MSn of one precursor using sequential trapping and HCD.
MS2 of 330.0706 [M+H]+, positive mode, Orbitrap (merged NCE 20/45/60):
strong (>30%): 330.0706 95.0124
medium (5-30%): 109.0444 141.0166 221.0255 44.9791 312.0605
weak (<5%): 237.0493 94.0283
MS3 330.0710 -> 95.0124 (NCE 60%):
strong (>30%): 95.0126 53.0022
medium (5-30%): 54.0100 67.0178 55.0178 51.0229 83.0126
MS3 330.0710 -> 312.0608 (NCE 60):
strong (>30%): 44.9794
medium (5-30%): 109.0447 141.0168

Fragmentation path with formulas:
C16H13FN3O2S+ -(C11H10FN3S)-> C5H3O2+
C16H13FN3O2S+ -(H2O)-> C16H11FN3OS+
Formula	C16H12FN3O2S
Smiles	O=C(Nc1ccc(SCc2ccccc2F)nn1)c1ccco1
